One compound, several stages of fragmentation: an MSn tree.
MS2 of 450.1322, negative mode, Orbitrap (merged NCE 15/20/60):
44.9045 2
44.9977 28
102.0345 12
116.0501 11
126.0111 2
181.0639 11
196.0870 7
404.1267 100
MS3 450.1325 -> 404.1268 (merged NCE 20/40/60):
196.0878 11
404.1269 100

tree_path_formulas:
C23H21ClN5O3- -(CH2O2)-> C22H19ClN5O-
Adduct	[M+HCOO]-
Formula	C22H20ClN5O
Smiles	N#Cc1ccc(Cn2cncc2CN2CCN(c3cccc(Cl)c3)C(=O)C2)cc1
